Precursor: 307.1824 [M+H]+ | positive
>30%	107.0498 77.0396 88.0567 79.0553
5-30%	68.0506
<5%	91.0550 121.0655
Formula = C17H23FN2O2
Rdbe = 7
Smiles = O=C(NCc1ccccc1OC1CCCC1)C1CC(F)CN1
Instrument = Bruker timsTOF Pro 2
Collision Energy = 60 eV
Ccs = 178.1
